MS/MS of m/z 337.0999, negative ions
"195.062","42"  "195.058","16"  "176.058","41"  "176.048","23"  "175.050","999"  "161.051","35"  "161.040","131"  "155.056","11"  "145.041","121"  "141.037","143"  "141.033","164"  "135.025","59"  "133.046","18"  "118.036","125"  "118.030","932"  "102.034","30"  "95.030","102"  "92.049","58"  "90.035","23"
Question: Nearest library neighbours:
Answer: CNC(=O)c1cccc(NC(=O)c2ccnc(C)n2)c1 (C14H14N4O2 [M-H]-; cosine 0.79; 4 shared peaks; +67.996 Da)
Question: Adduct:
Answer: [M-H]-
Question: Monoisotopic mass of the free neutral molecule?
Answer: 338.1067
Question: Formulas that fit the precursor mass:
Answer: C19H15FN2O3 (+1.5 ppm), C17H17F3N2S (+2.1 ppm), C16H22ClF3S (-3.3 ppm), C9H21F3N4O2S2 (+4.1 ppm), C14H13F3N6O (-9.2 ppm); 82 CHNOPSFCl formulas within 10 ppm
Question: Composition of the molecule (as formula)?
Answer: C19H15FN2O3
Question: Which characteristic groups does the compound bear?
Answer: amide; benzene ring; furan; aryl fluoride
Question: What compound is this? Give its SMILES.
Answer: c1(-c2ccc(C(=O)Nc3ccccc3C(=O)NC)o2)ccc(F)cc1
Question: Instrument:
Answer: Bruker timsTOF Pro 2
Question: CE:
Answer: 60 eV
Question: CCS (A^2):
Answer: 179.8
